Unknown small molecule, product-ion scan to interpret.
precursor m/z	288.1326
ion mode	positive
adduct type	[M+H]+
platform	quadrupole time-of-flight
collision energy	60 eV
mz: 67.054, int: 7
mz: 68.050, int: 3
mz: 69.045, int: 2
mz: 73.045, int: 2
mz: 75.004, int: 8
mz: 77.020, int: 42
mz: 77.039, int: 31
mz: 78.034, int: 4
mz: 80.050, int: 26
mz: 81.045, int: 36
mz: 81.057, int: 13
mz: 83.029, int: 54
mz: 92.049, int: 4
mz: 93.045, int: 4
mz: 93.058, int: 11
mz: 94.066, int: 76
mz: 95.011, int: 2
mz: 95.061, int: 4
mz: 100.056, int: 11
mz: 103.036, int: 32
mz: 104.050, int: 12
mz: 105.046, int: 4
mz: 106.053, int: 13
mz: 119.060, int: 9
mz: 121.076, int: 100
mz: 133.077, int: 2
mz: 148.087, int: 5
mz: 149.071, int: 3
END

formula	C13H16F3N3O
smiles	c12cn[nH]c1CCC(C(=O)NCC1(C(F)(F)F)CC1)C2
